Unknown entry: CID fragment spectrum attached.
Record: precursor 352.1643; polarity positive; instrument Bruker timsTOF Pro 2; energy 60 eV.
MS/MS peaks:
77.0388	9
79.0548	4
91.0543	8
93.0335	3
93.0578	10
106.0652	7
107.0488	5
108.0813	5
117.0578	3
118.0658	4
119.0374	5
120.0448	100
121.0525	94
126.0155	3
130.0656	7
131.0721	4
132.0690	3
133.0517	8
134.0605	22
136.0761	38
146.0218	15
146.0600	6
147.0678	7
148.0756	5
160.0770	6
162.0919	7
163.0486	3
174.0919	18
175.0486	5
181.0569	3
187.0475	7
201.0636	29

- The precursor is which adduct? [M+H]+
- Give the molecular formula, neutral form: C18H20F3N3O
- Inferred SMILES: COc1ccccc1N1CCC(Nc2cc(C(F)(F)F)ccn2)CC1
